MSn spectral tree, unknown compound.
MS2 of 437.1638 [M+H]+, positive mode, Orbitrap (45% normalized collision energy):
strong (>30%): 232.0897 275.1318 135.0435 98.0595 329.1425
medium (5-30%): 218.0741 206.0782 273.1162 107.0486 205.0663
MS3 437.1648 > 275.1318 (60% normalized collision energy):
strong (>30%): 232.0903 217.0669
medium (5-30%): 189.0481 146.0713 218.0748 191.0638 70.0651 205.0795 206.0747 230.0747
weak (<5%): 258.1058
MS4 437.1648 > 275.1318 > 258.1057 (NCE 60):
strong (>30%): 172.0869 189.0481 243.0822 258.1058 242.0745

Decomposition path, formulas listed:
C23H25N4O3S+ -(C9H6O3)-> C14H19N4S+ -(H3N)-> C14H16N3S+
1. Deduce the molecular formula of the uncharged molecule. C23H24N4O3S
2. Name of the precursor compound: 1-(2,3-DIHYDRO-1,4-BENZODIOXINE-2-CARBONYL)-4-[5-(4-ETHYL-1,3-THIAZOL-2-YL)PYRIDIN-2-YL]PIPERAZINE
3. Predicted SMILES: CCc1csc(-c2ccc(N3CCN(C(=O)C4COc5ccccc5O4)CC3)nc2)n1
